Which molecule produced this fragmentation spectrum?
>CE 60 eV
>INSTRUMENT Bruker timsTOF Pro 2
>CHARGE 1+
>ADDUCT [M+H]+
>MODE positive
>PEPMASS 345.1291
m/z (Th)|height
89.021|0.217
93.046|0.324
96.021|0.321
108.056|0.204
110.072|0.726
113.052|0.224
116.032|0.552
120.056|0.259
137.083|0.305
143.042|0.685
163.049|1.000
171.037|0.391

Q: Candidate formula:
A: C13H15F3N6O2
Q: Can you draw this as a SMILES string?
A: Cc1cn(CC(=O)NC2CCOC2c2ncn[nH]2)nc1C(F)(F)F
